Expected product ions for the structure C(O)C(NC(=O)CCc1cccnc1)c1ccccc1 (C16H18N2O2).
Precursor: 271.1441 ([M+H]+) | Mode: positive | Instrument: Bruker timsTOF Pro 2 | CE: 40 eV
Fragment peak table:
77.039 18 C6H5+
79.054 14 C6H7+
93.058 20 C6H7N+
103.055 100 C8H7+
106.066 61 C7H8N+
120.081 18 C8H10N+
134.060 59 C8H8NO+
151.087 44 C8H11N2O+
CCS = 159.4
